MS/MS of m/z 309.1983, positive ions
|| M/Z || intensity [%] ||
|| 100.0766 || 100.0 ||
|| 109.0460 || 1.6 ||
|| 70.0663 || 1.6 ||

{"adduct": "[M+H]+", "neutral_mass": "308.1900", "candidate_formulas": "C18H29O2P (+1.6 ppm), C17H25FN2O2 (+3.3 ppm), C17H28N2OS (-3.9 ppm), C12H28N4O3S (+9.1 ppm), C22H25F (-9.8 ppm); 18 CHNOPSFCl formulas within 10 ppm", "formula": "C17H25FN2O2", "fragments": "100.0766 C5H10NO+", "smiles": "CC(C)(C)N(Cc1cccc(F)c1)C(=O)CN1CCOCC1", "instrument": "Bruker timsTOF Pro 2", "collision_energy": "40 eV", "ccs": "176.1"}
